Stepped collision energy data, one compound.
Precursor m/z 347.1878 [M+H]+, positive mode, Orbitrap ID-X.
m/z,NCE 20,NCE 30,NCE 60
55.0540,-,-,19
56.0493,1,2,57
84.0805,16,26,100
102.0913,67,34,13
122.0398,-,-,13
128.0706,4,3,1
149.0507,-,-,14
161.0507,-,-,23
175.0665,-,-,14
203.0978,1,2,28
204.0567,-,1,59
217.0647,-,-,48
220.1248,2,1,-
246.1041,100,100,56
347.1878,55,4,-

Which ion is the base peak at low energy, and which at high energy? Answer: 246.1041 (C13H13FN3O+) and 84.0805 (C5H10N+), respectively.
fragments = 246.1041 C13H13FN3O+; 204.0567 C10H7FN3O+; 203.0978 C12H12FN2+; 175.0665 C10H8FN2+; 161.0507 C9H6FN2+; 102.0913 C5H12NO+; 84.0805 C5H10N+; 56.0493 C3H6N+
formula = C18H23FN4O2
smiles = CCCc1c(NC(=O)N2CCC(O)CC2)cnn1-c1cccc(F)c1
